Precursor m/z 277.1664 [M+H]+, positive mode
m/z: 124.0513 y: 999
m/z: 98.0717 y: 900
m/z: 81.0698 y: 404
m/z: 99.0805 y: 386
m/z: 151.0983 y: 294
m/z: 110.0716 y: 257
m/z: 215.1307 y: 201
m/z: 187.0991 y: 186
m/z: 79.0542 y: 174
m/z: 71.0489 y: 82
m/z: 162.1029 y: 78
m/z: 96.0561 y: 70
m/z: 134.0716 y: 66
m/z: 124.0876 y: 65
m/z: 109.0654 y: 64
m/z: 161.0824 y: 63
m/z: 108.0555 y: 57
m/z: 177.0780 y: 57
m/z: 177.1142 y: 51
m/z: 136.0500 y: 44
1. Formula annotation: C14H20N4O2
2. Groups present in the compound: amide, nitrile, pyrazole
3. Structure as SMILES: Cc1cc(NC(=O)C2CCCOC2C)nn1CCC#N
4. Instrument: Bruker timsTOF Pro 2
5. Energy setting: 40 eV
6. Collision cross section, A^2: 167.5
